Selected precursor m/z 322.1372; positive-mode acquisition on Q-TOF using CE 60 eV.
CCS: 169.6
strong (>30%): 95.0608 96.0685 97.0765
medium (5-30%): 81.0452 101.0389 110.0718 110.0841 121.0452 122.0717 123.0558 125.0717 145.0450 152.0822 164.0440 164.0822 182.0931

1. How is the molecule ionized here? [M+H]+
2. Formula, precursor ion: C16H18F2N3O2+
3. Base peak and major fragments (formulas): 182.0931 C8H12N3O2+, 97.0765 C5H9N2+, 96.0685 C5H8N2+, 95.0608 C5H7N2+, 81.0452 C4H5N2+
4. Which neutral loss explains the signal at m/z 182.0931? C8H6F2
5. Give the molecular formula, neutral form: C16H17F2N3O2
6. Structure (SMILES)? C1C(O)CN(C(=O)c2cnc(C)n2C)C1c1cc(F)ccc1F
7. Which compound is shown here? 5-(2,5-difluorophenyl)-1-(1,2-dimethyl-1H-imidazole-5-carbonyl)pyrrolidin-3-ol
